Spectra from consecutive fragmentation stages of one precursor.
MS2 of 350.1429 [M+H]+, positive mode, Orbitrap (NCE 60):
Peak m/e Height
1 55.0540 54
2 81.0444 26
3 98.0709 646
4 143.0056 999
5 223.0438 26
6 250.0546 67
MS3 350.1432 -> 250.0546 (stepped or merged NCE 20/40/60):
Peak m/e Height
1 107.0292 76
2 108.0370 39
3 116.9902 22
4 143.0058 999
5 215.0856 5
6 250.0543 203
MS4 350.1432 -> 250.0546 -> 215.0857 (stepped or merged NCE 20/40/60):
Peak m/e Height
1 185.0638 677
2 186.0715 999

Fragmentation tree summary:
C18H22ClFN3O+ -(C6H12O)-> C12H10ClFN3+ -(Cl)-> C12H10FN3+
1. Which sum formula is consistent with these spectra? C18H21ClFN3O
2. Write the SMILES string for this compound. c1(F)ccc(CC(=O)Nc2cc(C)nn2C2CCCCC2)cc1Cl
